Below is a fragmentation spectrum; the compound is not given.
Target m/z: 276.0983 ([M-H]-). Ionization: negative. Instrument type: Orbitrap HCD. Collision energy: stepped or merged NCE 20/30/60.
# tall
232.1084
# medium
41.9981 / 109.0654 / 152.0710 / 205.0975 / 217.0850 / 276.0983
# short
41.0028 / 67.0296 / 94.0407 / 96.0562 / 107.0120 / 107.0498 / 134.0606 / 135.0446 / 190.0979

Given [M-H]-, one obtains M = 276.0983 + 1.0073 = 277.1056 Da.
Within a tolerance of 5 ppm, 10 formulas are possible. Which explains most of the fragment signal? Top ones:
C8H16ClN7O2 +0.6 ppm, 48%
C11H17F2N3OS -1.7 ppm, 34%
C13H15N3O4 -2.5 ppm, 100%
C13H18ClF2NO +3.9 ppm, 27%
C12H18F2NO2P +4.5 ppm, 33%
Top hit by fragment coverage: C13H15N3O4 [-2.5 ppm, RDBE 8]
Breaking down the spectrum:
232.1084 C12H14N3O2-, loss of carbon dioxide (CO2)
217.0850 C11H11N3O2-, loss of C2H3O2
190.0979 C10H12N3O-, loss of C3H2O3
152.0710 C8H10NO2-, loss of C5H4N2O2
135.0446 C8H7O2-, loss of C5H7N3O2
109.0654 C7H9O-, loss of C6H5N3O3
96.0562 C4H6N3-, loss of C9H8O4
41.9981 CNO-, loss of C12H14N2O3; cyanate
Fragments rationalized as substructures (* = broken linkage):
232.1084 *Cn1cc(NC(=O)c2c(C)oc(C)c2C)cn1
217.0850 *n1cc(NC(=O)c2c(C)oc(C)c2C)cn1
152.0710 *NC(=O)c1c(C)oc(C)c1C
135.0446 *C(=O)c1c(C)oc(C)c1C
Confirmed: c1nn(CC(=O)O)cc1NC(=O)c1c(C)oc(C)c1C (C13H15N3O4).
